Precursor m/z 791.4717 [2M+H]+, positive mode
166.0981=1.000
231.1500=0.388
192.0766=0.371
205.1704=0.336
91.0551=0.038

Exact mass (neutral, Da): 395.2321
Anyone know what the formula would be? C22H29N5O2
Major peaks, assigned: 231.1500 C14H19N2O+; 192.0766 C9H10N3O2+; 166.0981 C8H12N3O+
Are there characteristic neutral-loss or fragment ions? 91.0551 = benzyl/tropylium
Sum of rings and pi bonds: 11
Can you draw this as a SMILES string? CN(C)C(=O)c1cc(NC(=O)NCC2CCCN(Cc3ccccc3)C2)ccn1
Which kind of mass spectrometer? Bruker timsTOF Pro 2
Collision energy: 60 eV
CCS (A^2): 274.6
